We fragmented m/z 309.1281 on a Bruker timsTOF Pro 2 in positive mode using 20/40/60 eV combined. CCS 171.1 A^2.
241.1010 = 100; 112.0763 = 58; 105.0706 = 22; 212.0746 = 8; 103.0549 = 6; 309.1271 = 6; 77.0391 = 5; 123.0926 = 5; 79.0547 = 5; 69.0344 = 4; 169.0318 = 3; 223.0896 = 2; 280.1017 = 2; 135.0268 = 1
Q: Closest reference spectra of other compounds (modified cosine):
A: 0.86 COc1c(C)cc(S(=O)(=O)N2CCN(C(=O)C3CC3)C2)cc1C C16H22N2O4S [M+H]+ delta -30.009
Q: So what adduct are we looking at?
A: [M+H]+
Q: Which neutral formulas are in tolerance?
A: C8H20N8OS2 (+2.2 ppm), C15H20N2O3S (+4.4 ppm), C12H21F5OS (-8.1 ppm); 42 CHNOPSFCl formulas within 10 ppm
Q: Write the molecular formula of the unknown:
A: C15H20N2O3S
Q: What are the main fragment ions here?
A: 241.1010 C11H17N2O2S+, 112.0763 C6H10NO+, 105.0706 C8H9+
Q: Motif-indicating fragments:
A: 77.0391 = phenyl
Q: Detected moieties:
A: amide, sulfonamide, benzene ring
Q: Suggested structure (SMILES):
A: CCc1ccccc1S(=O)(=O)N1CCN(C(=O)C2CC2)C1
